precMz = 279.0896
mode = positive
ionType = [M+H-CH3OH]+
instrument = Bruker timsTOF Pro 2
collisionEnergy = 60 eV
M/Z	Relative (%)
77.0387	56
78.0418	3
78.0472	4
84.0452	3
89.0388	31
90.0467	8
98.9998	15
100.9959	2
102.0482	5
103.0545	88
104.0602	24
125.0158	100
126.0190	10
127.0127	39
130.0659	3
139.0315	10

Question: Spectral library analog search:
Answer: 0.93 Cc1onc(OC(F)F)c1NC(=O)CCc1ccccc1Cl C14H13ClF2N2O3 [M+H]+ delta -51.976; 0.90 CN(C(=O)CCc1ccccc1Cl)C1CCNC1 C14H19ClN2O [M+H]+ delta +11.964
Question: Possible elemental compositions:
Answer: C15H19ClN2O3 (+0.4 ppm), C10H16F2N4O5 (-1.1 ppm), C10H20Cl2N6O (+3.1 ppm), C13H15F5N2O (-6.2 ppm); 44 CHNOPSFCl formulas within 10 ppm
Question: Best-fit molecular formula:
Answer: C15H19ClN2O3
Question: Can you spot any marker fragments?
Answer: 125.0158 = chlorobenzyl; 77.0387 = phenyl
Question: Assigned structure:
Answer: COC(=O)N1CCC(NC(=O)CCc2cccc(Cl)c2)C1
